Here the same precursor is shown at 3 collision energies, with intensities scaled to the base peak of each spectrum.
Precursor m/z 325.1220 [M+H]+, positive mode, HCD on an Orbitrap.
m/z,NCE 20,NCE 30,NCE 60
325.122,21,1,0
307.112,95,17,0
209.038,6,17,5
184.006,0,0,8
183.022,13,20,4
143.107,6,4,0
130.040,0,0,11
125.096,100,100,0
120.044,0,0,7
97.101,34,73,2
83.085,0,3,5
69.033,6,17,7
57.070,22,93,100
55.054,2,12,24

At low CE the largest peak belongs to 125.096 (C8H13O+); by high CE, 57.070 (C4H9+) is largest.
What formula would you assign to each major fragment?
307.112 C15H19N2O3S+; 209.038 C9H9N2O2S+; 183.022 C7H7N2O2S+; 125.096 C8H13O+; 97.101 C7H13+; 69.033 C4H5O+; 57.070 C4H9+; 55.054 C4H7+
Formula:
C15H20N2O4S
SMILES:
CC(C)(C)CC(CC(=O)O)NS(=O)(=O)c1ccccc1C#N
